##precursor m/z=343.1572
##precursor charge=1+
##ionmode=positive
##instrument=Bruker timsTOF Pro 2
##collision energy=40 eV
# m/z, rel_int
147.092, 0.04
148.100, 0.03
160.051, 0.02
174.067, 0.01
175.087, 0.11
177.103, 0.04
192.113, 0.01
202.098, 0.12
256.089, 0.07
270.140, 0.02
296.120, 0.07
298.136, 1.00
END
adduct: [M+H]+
formula: C18H19FN4O2
smiles: c1nc(N2CCCC2)ccc1C(=O)NC(C(N)=O)c1ccc(F)cc1
